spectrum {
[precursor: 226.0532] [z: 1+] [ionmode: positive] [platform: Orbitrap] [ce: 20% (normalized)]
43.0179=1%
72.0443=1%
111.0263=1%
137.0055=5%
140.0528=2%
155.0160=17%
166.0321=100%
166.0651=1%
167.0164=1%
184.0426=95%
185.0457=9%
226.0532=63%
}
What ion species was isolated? [M+H]+
Which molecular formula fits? C10H11NO3S
Main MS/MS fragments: 184.0426 C8H10NO2S+; 166.0321 C8H8NOS+; 155.0160 C7H7O2S+; 137.0055 C7H5OS+
Substructures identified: carboxylic acid, amide, thiophene
Assigned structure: CC(=O)N1CCc2sc(C(=O)O)cc2C1
